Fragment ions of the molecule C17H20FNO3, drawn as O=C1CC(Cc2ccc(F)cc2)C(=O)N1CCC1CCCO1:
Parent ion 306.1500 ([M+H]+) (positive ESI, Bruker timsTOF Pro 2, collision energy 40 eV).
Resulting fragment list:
208.0773[15.4%]; 191.0506[6.5%]; 180.0818[2.9%]; 163.0558[68.3%]; 162.0721[2.4%]; 149.0770[3.9%]; 147.0617[3.3%]; 145.0452[7.0%]; 135.0609[43.9%]; 115.0553[3.1%]; 109.0453[93.0%]; 81.0705[100.0%]; 79.0548[51.1%]; 77.0392[9.0%]
Ion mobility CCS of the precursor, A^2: 163.0
